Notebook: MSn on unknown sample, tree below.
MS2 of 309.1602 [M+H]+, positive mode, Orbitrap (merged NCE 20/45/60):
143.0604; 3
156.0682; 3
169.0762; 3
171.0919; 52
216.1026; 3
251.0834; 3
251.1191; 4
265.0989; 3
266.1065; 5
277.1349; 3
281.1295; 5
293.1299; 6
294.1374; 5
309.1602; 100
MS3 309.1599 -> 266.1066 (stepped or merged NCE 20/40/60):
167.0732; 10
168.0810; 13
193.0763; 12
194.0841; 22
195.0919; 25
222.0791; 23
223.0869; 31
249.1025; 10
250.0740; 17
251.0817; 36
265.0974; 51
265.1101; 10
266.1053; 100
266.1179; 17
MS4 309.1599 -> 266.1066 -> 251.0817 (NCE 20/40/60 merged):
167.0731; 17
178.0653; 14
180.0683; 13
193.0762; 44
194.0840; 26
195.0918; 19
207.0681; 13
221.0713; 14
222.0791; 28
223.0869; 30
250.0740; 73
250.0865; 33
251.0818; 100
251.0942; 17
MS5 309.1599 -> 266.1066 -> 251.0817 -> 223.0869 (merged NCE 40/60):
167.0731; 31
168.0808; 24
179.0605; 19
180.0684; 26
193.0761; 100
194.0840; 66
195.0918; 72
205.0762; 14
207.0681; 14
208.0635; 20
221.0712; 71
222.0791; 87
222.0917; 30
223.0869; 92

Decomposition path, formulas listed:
C19H21N2O2+ -(C3H7)-> C16H14N2O2+ -(CH3)-> C15H11N2O2+ -(CO)-> C14H11N2O+
Formula: C19H20N2O2
Smiles: COc1ccc(C=C2CCCN=C2c2cccnc2)c(OC)c1
Name: Gts-21
